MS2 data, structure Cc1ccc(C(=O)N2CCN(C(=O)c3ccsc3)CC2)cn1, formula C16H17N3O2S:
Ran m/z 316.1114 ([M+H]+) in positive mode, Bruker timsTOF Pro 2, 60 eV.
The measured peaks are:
abundant [30-100%] | 92.0495 [C6H6N+],110.9904 [C5H3OS+]
less abundant [5-30%] | 65.0389,82.9946 [C4H3S+],93.0580 [C6H7N+],94.0652 [C6H8N+],120.0440 [C7H6NO+],122.0619
